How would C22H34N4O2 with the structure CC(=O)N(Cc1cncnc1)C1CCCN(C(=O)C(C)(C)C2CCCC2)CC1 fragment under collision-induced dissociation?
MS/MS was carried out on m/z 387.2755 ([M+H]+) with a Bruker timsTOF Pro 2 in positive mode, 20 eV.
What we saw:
#Ion m/z, Rel. Int.
69.0700, 5
111.1172, 100
231.1612, 14
249.1717, 41
387.2758, 38
CCS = 196.6
